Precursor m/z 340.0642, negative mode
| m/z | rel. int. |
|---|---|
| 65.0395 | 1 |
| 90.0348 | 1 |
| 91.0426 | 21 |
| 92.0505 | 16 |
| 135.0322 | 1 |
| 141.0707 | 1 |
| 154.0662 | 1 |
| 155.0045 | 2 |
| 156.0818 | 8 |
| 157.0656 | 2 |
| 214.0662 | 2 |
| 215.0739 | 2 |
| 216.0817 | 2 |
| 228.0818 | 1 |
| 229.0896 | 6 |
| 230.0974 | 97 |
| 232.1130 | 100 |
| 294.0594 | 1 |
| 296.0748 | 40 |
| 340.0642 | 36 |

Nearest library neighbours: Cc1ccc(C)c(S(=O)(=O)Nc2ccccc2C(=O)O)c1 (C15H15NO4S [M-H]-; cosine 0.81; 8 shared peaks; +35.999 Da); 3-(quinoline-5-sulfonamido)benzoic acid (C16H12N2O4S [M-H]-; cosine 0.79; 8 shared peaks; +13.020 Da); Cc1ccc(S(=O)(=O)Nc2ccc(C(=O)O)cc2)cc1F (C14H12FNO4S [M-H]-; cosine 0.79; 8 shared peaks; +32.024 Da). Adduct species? [M-H]-. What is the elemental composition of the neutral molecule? C18H15NO4S. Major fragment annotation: 296.0748 C17H14NO2S-, 92.0505 C6H6N-, 91.0426 C6H5N-. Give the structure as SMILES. Cc1ccc(S(=O)(=O)Nc2ccccc2C(=O)O)c2ccccc12. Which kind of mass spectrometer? Orbitrap ID-X, MSn scans merged into one pseudo-MS2. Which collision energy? merged NCE 20/40/45/60.
